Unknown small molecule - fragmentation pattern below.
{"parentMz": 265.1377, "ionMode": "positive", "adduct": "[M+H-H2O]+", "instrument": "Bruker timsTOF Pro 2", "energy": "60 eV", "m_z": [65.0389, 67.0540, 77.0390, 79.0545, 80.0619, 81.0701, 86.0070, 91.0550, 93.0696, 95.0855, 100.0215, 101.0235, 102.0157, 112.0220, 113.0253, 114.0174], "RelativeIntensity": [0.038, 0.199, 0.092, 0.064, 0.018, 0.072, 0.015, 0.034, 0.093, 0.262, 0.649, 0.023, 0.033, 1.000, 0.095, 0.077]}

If [M+H-H2O]+ is correct, the neutral compound is 265.1377 + 17.0033 = 282.1410 Da.
Entry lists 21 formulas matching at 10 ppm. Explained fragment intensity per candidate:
C11H23FN2O3S -1.3 ppm, 88%
C14H22N2O2S +2.8 ppm, 96%
C11H20F2N2O4 +6.6 ppm, 95%
C7H19FN8OS +8.3 ppm, 95%
The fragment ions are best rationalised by C14H22N2O2S (delta +2.8 ppm, RDBE 5).
Going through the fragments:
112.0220 C5H6NS+, loss of C9H15NO
100.0215 C4H6NS+, loss of C10H15NO
95.0855 C7H11+, loss of C7H10N2OS
93.0696 C7H9+, loss of C7H12N2OS
81.0701 C6H9+, loss of C8H12N2OS
79.0545 C6H7+, loss of C8H14N2OS
67.0540 C5H7+, loss of C9H14N2OS
Likely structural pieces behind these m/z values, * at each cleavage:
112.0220 *CCc1nccs1
100.0215 *Cc1nccs1
95.0855 *CC1(*)CCCCC1
93.0696 *CC1(*)CCCCC1
Compound: CN(CCc1nccs1)C(=O)CC1(O)CCCCC1; Formula: C14H22N2O2S
